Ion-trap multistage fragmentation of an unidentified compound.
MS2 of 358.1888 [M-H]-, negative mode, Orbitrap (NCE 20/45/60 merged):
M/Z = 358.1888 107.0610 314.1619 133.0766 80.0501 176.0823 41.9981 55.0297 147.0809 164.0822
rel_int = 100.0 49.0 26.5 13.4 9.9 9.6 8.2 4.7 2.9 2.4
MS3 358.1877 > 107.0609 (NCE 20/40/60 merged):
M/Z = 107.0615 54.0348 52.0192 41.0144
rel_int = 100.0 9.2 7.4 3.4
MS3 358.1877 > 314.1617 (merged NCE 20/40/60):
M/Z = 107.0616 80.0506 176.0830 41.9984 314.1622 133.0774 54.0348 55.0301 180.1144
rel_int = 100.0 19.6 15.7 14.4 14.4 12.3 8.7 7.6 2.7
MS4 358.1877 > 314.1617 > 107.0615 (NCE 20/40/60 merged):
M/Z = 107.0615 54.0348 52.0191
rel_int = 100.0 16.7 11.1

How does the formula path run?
C18H24N5O3- -(C12H17N3O3)-> C6H7N2-
C18H24N5O3- -(C2H4O)-> C16H20N5O2- -(C10H13N3O2)-> C6H7N2-
Formula: C18H25N5O3
Smiles: Cc1noc(C2(C)CCN(C(=O)c3n[nH]c4c3CC(C)OC4C)CC2)n1
